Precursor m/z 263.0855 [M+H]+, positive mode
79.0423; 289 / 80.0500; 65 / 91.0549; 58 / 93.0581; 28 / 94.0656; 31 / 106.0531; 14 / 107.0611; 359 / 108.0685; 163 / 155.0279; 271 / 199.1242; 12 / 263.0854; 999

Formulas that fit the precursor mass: C5H16ClFN6OS (+1.3 ppm), C13H14N2O2S (+2.4 ppm), C10H12F6O (-3.9 ppm), C11H19O3PS (-3.9 ppm), C10H12F2N2O4 (+6.5 ppm); 33 CHNOPSFCl formulas within 10 ppm. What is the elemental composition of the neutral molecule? C13H14N2O2S. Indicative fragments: 91.0549 = benzyl/tropylium. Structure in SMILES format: c1ncccc1CNS(=O)(=O)Cc1ccccc1. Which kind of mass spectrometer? Bruker timsTOF Pro 2. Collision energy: stepped 20/40/60 eV. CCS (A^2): 157.6.
